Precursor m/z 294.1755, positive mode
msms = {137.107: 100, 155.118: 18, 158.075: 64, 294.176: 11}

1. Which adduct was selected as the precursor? [M+H]+
2. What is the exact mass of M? 293.1674
3. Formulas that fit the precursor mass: C11H24FN5OS (-1.1 ppm), C15H29Cl2N (+1.8 ppm), C14H23N5S (+2.8 ppm); 6 CHNOPSFCl formulas within 5 ppm
4. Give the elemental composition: C14H23N5S
5. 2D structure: CN(Cc1cc(C(C)(C)C)n[nH]1)c1nc(CCC)ns1
6. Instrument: Orbitrap ID-X
7. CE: NCE 30
